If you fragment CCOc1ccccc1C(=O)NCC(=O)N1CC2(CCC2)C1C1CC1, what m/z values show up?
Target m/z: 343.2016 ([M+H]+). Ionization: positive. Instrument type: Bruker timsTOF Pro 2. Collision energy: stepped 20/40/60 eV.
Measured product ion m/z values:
- >30%: 121.029 [C7H5O2+]	121.065 [C8H9O+]	149.060 [C9H9O2+]	206.082 [C11H12NO3+]
- 5-30%: 77.038 [C6H5+]	79.054 [C6H7+]	93.070 [C7H9+]	121.102 [C9H13+]
CCS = 186.2
